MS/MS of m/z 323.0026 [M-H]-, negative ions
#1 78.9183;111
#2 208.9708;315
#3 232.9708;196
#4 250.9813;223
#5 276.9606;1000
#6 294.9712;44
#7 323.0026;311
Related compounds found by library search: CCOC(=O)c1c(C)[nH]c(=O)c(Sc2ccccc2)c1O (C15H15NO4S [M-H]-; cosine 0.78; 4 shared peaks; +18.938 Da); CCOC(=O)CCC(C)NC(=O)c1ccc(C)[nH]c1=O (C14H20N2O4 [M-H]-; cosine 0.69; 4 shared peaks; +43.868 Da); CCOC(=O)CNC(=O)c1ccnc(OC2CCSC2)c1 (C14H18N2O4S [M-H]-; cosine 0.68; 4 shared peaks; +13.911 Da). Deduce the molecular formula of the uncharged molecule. C13H13BrN2O3. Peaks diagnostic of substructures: 78.9183 = bromide. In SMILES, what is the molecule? c12ccc(Br)cc1c(NC(C)=O)c(C(=O)OCC)[nH]2. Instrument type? Orbitrap ID-X. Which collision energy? NCE 30.
